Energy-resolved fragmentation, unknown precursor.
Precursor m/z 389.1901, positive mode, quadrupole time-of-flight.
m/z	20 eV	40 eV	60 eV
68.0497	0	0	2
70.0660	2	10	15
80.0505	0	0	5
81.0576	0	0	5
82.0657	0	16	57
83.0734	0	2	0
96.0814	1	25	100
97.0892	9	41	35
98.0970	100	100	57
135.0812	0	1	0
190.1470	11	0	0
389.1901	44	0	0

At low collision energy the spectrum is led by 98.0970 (C6H12N+); at high energy, 96.0814 (C6H10N+) takes over.
Adduct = [M+H]+
Fragments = 190.1470 C12H18N2+; 98.0970 C6H12N+; 97.0892 C6H11N+; 96.0814 C6H10N+; 82.0657 C5H8N+; 70.0660 C4H8N+
Formula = C21H28N2O3S
Smiles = C1CC(N(c2ccccc2)S(=O)(=O)c2cc(C)cc(C)c2OC)CCN1C
Name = 2-methoxy-3,5-dimethyl-N-(1-methylpiperidin-4-yl)-N-phenylbenzene-1-sulfonamide
